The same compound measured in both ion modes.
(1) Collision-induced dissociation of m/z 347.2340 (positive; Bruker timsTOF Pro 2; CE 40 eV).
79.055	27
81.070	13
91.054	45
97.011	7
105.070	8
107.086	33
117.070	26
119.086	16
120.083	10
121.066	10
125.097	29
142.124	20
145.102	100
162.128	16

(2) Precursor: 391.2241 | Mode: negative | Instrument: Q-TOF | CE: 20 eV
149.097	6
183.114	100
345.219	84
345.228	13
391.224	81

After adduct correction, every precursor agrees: 346.2267 from 347.2340 as [M+H]+; 346.2259 from 391.2241 as [M+HCOO]-.
{"formula": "C20H30N2O3", "fragments": "from the [M+H]+ precursor, 145.102 C11H13+; 125.097 C8H13O+; 107.086 C8H11+; 91.054 C7H7+; 79.055 C6H7+", "smiles": "CC(O)CC(CNC(=O)NC1CCCC2OCCC12)c1ccccc1"}
